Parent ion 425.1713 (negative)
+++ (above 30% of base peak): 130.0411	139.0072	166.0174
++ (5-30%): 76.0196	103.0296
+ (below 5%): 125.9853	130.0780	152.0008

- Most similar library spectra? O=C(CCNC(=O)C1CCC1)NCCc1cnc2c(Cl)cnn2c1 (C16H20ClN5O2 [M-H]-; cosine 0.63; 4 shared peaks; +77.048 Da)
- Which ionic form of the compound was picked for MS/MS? [M+HCOO]-
- Empirical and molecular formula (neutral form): C17H25ClN6O2
- Structure, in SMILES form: CC(C)(O)CN1CCN(C(=O)NCCc2cnc3c(Cl)cnn3c2)CC1
- Instrument: Bruker timsTOF Pro 2
- Which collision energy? 60 eV
- Collision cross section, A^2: 197.9
